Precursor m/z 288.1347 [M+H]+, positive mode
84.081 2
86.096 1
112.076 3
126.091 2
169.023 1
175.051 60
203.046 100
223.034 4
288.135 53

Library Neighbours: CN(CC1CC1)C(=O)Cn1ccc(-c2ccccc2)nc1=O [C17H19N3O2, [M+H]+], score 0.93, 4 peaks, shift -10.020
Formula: C15H17N3O3
Precursor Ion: C15H18N3O3+
Neutral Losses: C5H11N (piperidine) to 203.046
Smiles: o1cnnc1-c1ccccc1OCC(=O)N1CCCCC1
Name: 2-[2-(1,3,4-oxadiazol-2-yl)phenoxy]-1-(piperidin-1-yl)ethan-1-one
Instrument: Bruker timsTOF Pro 2
Collision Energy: 20 eV
Ccs: 163.9
